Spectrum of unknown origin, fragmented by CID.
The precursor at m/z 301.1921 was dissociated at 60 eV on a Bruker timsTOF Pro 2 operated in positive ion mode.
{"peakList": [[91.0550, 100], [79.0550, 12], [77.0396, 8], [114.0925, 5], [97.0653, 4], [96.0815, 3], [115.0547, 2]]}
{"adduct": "[M+H]+", "formula": "C18H24N2O2", "smiles": "O=C(NC1CC2CCC1O2)NC(c1ccccc1)C1CCC1"}
